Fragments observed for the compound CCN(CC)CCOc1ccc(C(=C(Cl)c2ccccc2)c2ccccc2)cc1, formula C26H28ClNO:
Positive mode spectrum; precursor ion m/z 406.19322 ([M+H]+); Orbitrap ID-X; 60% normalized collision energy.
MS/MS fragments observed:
44.04957 56
58.06519 100
72.08083 70
86.09653 6
100.11228 77
178.07843 7
199.03177 2
241.10231 4
252.09464 2
253.10226 5
254.11015 2
